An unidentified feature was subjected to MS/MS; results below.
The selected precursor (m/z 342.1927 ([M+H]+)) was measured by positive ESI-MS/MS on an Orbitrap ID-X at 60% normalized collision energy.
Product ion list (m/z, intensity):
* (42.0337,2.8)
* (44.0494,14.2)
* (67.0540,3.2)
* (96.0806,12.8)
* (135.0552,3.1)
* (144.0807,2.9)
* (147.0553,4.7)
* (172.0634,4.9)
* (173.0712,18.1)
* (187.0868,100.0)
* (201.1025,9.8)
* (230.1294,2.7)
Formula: C18H23N5O2
Smiles: n1oc(CN2CCC(n3c(=O)[nH]c4ccccc43)CC2)nc1C(C)C
